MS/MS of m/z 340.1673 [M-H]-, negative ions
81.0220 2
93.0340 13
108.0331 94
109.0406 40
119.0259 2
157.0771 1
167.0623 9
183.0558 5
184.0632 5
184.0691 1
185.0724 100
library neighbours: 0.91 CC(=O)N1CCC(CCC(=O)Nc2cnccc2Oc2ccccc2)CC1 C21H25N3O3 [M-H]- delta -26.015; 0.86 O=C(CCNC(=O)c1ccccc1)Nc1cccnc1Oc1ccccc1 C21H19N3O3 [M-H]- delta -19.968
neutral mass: 341.1739
formula: C19H23N3O3
groups: amide; benzene ring; pyridine
smiles: CC(C)(C)CC(=O)NCC(=O)Nc1cnccc1Oc1ccccc1
instrument: Bruker timsTOF Pro 2
collision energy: 60 eV
ccs: 183.8
